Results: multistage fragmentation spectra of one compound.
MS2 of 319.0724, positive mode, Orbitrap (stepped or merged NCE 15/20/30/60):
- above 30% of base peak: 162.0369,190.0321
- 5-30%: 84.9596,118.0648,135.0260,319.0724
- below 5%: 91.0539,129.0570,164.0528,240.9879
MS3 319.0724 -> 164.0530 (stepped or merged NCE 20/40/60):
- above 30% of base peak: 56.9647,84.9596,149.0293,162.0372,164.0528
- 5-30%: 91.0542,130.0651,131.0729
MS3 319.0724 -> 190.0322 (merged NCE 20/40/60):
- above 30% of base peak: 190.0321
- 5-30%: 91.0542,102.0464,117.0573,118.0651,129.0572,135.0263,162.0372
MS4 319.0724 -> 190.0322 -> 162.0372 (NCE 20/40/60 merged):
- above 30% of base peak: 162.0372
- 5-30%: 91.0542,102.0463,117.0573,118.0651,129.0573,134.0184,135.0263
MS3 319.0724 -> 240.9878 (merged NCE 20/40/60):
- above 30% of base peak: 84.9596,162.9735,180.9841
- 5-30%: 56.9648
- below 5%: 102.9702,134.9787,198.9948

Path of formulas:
C13H14F3N2O2S+ -(C4H4F3NO2)-> C9H10NS+
C13H14F3N2O2S+ -(C3H6F3NO)-> C10H8NOS+ -(CO)-> C9H8NS+
So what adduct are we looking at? [M+H]+. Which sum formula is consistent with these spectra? C13H13F3N2O2S. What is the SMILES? Cc1ccc(-c2c[nH]cc2C(=O)NCC(O)C(F)(F)F)s1.
